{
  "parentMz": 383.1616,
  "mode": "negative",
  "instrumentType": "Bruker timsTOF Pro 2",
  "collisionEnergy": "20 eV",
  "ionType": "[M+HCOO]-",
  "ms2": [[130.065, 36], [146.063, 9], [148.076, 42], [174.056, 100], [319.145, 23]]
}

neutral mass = 338.1630
precursor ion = C21H23N2O5-
fragments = 319.145 C20H19N2O2-; 174.056 C10H8NO2-; 148.076 C9H10NO-; 130.065 C9H8N-
formula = C20H22N2O3
rdbe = 11
groups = alcohol, methoxy, urea, benzene ring
smiles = COc1ccccc1C1CC1NC(=O)NC1c2ccccc2CC1O
